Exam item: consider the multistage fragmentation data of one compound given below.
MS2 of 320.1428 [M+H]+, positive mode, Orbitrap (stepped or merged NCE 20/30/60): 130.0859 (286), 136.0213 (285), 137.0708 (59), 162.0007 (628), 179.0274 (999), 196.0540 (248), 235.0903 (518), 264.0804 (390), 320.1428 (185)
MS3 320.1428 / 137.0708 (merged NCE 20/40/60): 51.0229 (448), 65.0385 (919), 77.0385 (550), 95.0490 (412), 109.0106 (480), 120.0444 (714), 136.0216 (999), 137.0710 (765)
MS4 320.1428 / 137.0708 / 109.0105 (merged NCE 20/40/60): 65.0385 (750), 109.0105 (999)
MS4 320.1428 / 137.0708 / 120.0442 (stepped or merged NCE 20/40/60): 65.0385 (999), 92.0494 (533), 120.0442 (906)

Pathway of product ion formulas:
C16H22N3O2S+, minus C9H13NOS gives C7H9N2O+, minus H3N gives C7H6NO+
FORMULA	C16H21N3O2S
SMILES	CC(C)(C)NC(=O)c1ccc(NC(=S)NC(=O)C2CC2)cc1
NAME	N-tert-butyl-4-{[(cyclopropylcarbonyl)carbamothioyl]amino}benzamide
